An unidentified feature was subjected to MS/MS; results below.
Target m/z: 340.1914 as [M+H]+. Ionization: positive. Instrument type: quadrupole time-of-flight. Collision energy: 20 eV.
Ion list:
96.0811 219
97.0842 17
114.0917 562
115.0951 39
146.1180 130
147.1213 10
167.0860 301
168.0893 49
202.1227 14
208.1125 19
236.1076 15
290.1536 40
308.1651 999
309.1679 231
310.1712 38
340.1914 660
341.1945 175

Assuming [M+H]+, what neutral mass results? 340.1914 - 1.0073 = 339.1841 Da.
We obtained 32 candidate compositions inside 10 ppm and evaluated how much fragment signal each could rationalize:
C12H27FN5O3P +1.7 ppm, 81%
C21H25NO3 +2.0 ppm, 79%
C11H23F2N7O3 +3.2 ppm, 81%
C13H29N3O5S +3.9 ppm, 69%
C15H26N5O2P +5.0 ppm, 71%
Coverage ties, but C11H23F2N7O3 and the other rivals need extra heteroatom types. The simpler C21H25NO3 is right (+2.0 ppm; RDBE 10).
Peak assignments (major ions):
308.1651 C20H22NO2+, loss of methanol (CH4O)
290.1536 C20H20NO+, loss of CH6O2
167.0860 C13H11+, loss of C8H15NO3
146.1180 C7H16NO2+, loss of C14H10O
114.0917 C6H12NO+, loss of C15H14O2
96.0811 C6H10N+, loss of C15H16O3
The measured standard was 1-[4-(hydroxymethyl)-4-methoxypiperidin-1-yl]-2,2-diphenylethan-1-one (C21H25NO3), SMILES COC1(CO)CCN(C(=O)C(c2ccccc2)c2ccccc2)CC1.
